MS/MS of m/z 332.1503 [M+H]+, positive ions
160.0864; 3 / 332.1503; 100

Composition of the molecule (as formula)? C19H17N5O
Molecular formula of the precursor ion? C19H18N5O+
Candidate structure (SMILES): Cc1cc(-c2ccncc2)nn1CCNC(=O)c1cccc(C#N)c1
MS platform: Orbitrap ID-X
CE: NCE 20%
